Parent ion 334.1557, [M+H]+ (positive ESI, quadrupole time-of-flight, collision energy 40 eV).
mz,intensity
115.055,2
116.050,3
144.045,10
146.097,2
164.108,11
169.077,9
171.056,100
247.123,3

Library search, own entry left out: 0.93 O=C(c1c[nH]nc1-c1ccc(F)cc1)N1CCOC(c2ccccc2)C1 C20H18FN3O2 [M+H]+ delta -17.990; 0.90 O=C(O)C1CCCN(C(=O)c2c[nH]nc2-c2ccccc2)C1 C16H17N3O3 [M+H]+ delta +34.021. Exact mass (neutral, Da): 333.1477. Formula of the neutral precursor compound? C20H19N3O2. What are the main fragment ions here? 171.056 C10H7N2O+, 164.108 C10H14NO+, 144.045 C9H6NO+. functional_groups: amide, benzene ring, morpholine, pyrazole. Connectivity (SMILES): O=C(c1c[nH]nc1-c1ccccc1)N1CCOC(c2ccccc2)C1.
